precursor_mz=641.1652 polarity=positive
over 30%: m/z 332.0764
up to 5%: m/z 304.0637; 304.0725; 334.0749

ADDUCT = [2M+Na]+
FORMULA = C10H14F3N5OS
FRAGMENTS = 332.0764 C10H14F3N5NaOS+
RDBE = 5
INSTRUMENT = Bruker timsTOF Pro 2
COLLISION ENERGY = 20 eV
CCS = 232.8
